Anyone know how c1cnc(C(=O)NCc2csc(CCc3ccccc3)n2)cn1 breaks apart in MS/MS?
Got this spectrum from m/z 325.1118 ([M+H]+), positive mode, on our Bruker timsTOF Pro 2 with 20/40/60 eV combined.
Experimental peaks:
(70.9959 9) (91.0550 5) (105.0706 3) (115.0549 3) (128.0624 4) (132.0814 5) (161.0427 4) (168.0812 12) (187.0456 4) (202.0693 100) (325.1123 34)
Collision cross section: 171.4
